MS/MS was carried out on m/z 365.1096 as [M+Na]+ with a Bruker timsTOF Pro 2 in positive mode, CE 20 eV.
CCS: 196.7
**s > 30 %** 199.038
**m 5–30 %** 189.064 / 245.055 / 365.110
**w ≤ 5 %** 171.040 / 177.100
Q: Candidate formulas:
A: C11H15FN8O4 (+1.0 ppm), C8H20Cl2N10O (+1.5 ppm), C18H18N2O5 (-3.5 ppm), C9H20FN6O5P (-3.8 ppm), C18H24ClFOS (-4.9 ppm); 75 CHNOPSFCl formulas within 10 ppm
Q: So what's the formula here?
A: C18H18N2O5
Q: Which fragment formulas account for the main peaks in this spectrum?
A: 245.055 C12H9N2O4+; 199.038 C10H8NaO3+; 189.064 C8H10N2NaO2+
Q: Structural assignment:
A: O=C(NC(C(=O)O)c1ccc2c(c1)CCO2)c1noc2c1CCCC2
